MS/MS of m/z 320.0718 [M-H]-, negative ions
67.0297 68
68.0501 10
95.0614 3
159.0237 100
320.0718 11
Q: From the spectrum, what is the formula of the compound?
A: C14H15N3O4S
Q: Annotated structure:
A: CCn1nccc1S(=O)(=O)N1c2ccccc2CC1C(=O)O
Q: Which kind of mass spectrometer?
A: Orbitrap ID-X
Q: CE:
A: NCE 15/20/30/60 merged
